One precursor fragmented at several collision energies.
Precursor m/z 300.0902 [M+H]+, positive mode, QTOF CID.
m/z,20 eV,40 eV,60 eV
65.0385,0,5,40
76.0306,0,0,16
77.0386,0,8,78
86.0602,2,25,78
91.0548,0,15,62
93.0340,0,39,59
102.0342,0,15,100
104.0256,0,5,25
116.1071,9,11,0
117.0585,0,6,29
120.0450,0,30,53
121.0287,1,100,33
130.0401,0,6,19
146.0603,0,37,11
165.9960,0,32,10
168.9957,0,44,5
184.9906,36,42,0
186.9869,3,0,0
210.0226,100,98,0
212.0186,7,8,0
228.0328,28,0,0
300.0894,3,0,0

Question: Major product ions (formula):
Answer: 228.0328 C9H10NO4S+, 210.0226 C9H8NO3S+, 184.9906 C7H5O4S+, 168.9957 C7H5O3S+, 165.9960 C7H4NO2S+, 121.0287 C7H5O2+, 116.1071 C6H14NO+, 104.0256 C7H4O+
Question: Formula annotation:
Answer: C13H17NO5S
Question: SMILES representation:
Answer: CCC1COCCN1S(=O)(=O)c1ccccc1C(=O)O
